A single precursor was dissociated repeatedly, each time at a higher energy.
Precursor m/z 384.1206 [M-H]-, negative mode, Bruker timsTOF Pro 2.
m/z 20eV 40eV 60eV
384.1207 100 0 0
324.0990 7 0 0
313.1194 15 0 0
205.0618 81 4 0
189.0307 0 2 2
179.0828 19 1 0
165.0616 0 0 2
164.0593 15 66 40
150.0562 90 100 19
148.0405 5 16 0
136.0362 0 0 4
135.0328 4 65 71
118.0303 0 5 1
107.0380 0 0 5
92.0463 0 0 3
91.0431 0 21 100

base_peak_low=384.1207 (C19H18N3O6-); base_peak_high=91.0431 (C6H5N-)
Q: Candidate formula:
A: C19H19N3O6
Q: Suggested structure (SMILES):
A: CNC(=O)c1ccc(OC)c(NC(=O)C(=O)Nc2ccc(C(=O)OC)cc2)c1
